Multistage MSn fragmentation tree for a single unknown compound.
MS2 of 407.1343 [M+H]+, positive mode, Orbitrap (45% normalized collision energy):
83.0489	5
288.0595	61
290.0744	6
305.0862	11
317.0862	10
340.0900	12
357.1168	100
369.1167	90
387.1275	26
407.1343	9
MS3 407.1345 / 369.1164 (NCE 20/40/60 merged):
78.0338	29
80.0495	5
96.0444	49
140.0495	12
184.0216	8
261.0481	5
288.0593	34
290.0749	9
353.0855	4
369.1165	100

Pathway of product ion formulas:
C22H20FN4OS+, minus FH3O gives C22H17N4S+
{"formula": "C22H19FN4OS", "smiles": "OCC1(F)CCN(c2nc(-c3ccccn3)nc3scc(-c4ccccc4)c23)C1"}
